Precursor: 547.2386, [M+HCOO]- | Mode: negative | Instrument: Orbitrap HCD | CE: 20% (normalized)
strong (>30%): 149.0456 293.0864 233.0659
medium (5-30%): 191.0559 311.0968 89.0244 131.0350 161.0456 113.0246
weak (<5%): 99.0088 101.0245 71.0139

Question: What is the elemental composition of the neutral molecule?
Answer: C24H38O11
Question: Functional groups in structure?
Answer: ketone; alcohol; glycoside
Question: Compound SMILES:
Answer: CC1=CC(=O)CC(C)(C)C1C=CC(C)OC1OC(CO)C(O)C(O)C1OC1OCC(O)(CO)C1O
Question: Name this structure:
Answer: Salvionoside B
